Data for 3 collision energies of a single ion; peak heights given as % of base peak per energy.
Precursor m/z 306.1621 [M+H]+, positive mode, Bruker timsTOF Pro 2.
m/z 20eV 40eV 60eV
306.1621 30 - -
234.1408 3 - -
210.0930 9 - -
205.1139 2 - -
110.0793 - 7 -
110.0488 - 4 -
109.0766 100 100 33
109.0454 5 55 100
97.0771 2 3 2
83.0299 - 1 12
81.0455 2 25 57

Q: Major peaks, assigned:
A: 109.0454 C7H6F+
Q: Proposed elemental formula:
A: C16H20FN3O2
Q: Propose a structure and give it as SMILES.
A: n1ccn(CC)c1CN(CCC(=O)O)Cc1ccc(F)cc1
Q: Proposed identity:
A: 3-{[(1-ethyl-1H-imidazol-2-yl)methyl][(4-fluorophenyl)methyl]amino}propanoic acid
